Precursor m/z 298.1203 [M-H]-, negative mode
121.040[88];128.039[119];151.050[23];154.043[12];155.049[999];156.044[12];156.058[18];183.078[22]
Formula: C16H17N3O3
Smiles: COC1(c2nc(-c3ccc4[nH]ccc4c3)no2)CCOCC1
Instrument: Bruker timsTOF Pro 2
Collision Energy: 60 eV
Ccs: 179.5
